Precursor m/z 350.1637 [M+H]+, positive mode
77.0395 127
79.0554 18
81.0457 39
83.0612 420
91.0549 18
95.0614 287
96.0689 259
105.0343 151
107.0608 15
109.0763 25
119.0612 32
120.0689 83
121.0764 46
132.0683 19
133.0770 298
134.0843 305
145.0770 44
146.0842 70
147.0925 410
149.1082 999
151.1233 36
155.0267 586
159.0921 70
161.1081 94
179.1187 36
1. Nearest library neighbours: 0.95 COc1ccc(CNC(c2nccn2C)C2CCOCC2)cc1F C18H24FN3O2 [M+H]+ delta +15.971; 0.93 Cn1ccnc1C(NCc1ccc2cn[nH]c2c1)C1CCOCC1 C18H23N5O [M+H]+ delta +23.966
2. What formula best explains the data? C18H24ClN3O2
3. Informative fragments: 77.0395 = phenyl
4. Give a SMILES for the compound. COc1ccc(CNC(c2nccn2C)C2CCOCC2)cc1Cl
5. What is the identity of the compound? [(3-chloro-4-methoxyphenyl)methyl][(1-methyl-1H-imidazol-2-yl)(oxan-4-yl)methyl]amine
6. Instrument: Bruker timsTOF Pro 2
7. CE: 60 eV
8. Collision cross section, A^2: 179.2
